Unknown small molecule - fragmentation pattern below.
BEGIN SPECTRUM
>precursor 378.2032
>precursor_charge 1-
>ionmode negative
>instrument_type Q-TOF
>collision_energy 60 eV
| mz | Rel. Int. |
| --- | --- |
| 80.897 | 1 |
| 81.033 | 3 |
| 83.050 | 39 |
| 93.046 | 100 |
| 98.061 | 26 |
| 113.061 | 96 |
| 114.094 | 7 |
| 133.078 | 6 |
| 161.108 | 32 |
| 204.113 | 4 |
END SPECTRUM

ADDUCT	[M+HCOO]-
NEUTRAL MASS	333.2052
PRECURSOR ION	C19H28N3O5-
FRAGMENTS	204.113 C11H14N3O-, 161.108 C10H13N2-, 133.078 C8H9N2-, 114.094 C6H12NO-, 113.061 C6H9O2-, 98.061 C5H8NO-, 93.046 C5H5N2-, 83.050 C5H7O-
FORMULA	C18H27N3O3
RDBE	7
GROUPS	amide; alcohol; aniline nitrogen; pyridine; pyrrolidine
SMILES	CC1CN(c2ccccn2)CC1C(=O)NCC1(CO)CCOCC1
